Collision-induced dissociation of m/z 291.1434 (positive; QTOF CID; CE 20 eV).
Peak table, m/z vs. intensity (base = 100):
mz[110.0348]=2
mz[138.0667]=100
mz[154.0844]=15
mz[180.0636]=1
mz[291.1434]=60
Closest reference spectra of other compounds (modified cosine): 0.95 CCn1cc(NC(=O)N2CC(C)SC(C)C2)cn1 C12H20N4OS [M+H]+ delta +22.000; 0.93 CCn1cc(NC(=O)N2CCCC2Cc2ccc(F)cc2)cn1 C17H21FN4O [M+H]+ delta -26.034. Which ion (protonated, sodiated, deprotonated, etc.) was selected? [M+H]+. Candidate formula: C12H17F3N4O. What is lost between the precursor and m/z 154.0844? C6H7N3O. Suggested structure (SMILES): CCn1cc(NC(=O)N2CCC(C(F)(F)F)CC2)cn1.
